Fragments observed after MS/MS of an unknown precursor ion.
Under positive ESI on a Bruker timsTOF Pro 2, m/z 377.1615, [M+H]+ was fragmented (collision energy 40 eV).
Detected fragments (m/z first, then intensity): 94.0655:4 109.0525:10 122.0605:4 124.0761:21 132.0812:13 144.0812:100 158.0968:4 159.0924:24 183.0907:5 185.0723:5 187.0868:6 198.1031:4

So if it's [M+H]+, the molecule itself is 377.1615 - 1.0073 = 376.1542 Da.
Considering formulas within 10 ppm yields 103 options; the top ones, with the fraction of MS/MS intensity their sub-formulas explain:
C14H20N10OS 0.0 ppm, 100%
C18H21FN4O4 -1.2 ppm, 100%
C21H20N4O3 +1.8 ppm, 100%
C19H25N2O4P -2.6 ppm, 100%
Tie-break: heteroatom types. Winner C21H20N4O3 (+1.8 ppm, RDBE 14); runner-up C14H20N10OS needs more element kinds.
With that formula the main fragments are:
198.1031 C12H12N3+, loss of C9H9NO3
144.0812 C10H10N+, loss of C11H11N3O3
132.0812 C9H10N+, loss of C12H11N3O3
124.0761 C7H10NO+, loss of C14H11N3O2
122.0605 C7H8NO+, loss of C14H13N3O2
94.0655 C6H8N+, loss of C15H13N3O3
The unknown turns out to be N-(2-methoxyphenyl)-2-{5-[(1-methyl-1H-indol-3-yl)methyl]-1,2,4-oxadiazol-3-yl}acetamide; its formula is C21H20N4O3 and its SMILES is c1ccc2c(Cc3nc(CC(=O)Nc4ccccc4OC)no3)cn(C)c2c1.
